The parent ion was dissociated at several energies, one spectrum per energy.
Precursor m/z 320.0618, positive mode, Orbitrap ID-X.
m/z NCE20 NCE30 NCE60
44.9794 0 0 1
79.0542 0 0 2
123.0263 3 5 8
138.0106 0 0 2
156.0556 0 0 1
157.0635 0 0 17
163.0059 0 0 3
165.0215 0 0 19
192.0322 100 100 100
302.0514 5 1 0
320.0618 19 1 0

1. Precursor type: [M+H]+
2. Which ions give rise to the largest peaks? 192.0322 C9H7ClN3+, 165.0215 C8H6ClN2+, 157.0635 C9H7N3+
3. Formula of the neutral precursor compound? C15H14ClN3OS
4. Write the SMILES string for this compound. OC(CCNc1ncnc2ccc(Cl)cc12)c1ccsc1
